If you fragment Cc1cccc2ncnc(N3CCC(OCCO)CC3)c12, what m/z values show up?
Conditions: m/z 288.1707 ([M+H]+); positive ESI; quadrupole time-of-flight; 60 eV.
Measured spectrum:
**over 30%** 172.0871 [C10H10N3+]	170.0717 [C10H8N3+]	157.0637	145.0763 [C9H9N2+]
**5 to 30%** 158.0710 [C9H8N3+]	155.0608 [C10H7N2+]	143.0607 [C9H7N2+]	130.0527 [C8H6N2+]	128.0498 [C9H6N+]	118.0654	117.0576	91.0546
CCS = 168.8
